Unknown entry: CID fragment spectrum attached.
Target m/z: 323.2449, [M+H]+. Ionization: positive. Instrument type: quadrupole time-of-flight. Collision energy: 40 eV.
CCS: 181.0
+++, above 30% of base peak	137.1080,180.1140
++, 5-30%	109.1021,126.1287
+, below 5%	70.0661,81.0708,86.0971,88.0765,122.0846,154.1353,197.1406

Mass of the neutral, [M+H]+ basis: 323.2449 - 1.0073 = 322.2376 Da
For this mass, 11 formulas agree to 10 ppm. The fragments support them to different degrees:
C17H30N4O2 +2.3 ppm, 100%
C15H35N2O3P -2.8 ppm, 34%
C15H29F3N4 +9.9 ppm, 41%
Of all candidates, C17H30N4O2 explains the product ions best (+2.3 ppm, RDBE 5).
MS2 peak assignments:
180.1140 C9H14N3O+, loss of C8H17NO
137.1080 C8H13N2+, loss of C9H18N2O2
126.1287 C8H16N+, loss of C9H15N3O2
109.1021 C8H13+, loss of C9H18N4O2
Substructure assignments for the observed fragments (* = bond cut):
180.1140 *C(=O)NCCc1c(C)nn(C)c1C
137.1080 *CCc1c(C)nn(C)c1C
Answer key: 1-(2,2,5,5-tetramethyloxolan-3-yl)-3-[2-(1,3,5-trimethyl-1H-pyrazol-4-yl)ethyl]urea (C17H30N4O2); SMILES Cc1nn(C)c(C)c1CCNC(=O)NC1CC(C)(C)OC1(C)C
